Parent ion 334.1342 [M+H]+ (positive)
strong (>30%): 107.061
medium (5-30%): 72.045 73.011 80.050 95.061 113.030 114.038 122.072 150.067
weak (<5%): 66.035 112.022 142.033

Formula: C15H19N5O2S
Smiles: Cc1csc(C2CN(C(=O)NCc3ccnc(C)n3)CCO2)n1
Instrument: Bruker timsTOF Pro 2
Collision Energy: 60 eV
Ccs: 172.5
